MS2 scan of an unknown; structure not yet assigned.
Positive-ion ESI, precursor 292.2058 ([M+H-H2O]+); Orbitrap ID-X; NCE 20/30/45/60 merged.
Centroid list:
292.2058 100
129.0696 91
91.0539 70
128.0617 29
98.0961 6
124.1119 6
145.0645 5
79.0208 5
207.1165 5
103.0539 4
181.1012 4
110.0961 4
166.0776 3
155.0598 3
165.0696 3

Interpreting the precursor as [M+H-H2O]+ gives M = 292.2058 + 17.0033, i.e. 309.2091 Da.
5 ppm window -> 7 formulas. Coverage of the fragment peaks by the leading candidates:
C21H27NO -0.6 ppm, 94%
C11H25F2N7O +0.7 ppm, 24%
C13H31N3O3S +1.5 ppm, 11%
C18H28FNO2 -4.3 ppm, 90%
Most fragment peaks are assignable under C21H27NO, so it is kept (-0.6 ppm, RDBE 9).
Consistent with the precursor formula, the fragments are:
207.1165 C16H15+, loss of piperidine (C5H11N)
181.1012 C14H13+, loss of C7H13N
129.0696 C10H9+, loss of C11H17N
128.0617 C10H8+, loss of C11H18N
124.1119 C8H14N+, loss of C13H12
110.0961 C7H12N+, loss of C14H14
103.0539 C8H7+, loss of C13H19N
98.0961 C6H12N+, loss of C15H14
91.0539 C7H7+, loss of C14H19N
Fragment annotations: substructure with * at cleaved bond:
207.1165 *CCCC(*)(c1ccccc1)c1ccccc1
181.1012 *CC(*)(c1ccccc1)c1ccccc1
124.1119 *CCCN1CCCCC1
110.0961 *CCN1CCCCC1
Name: Diphenidol; Formula: C21H27NO; SMILES: N1(CCCC(O)(c2ccccc2)c2ccccc2)CCCCC1
Class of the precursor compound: Benzene and substituted derivatives / Diphenylmethanes
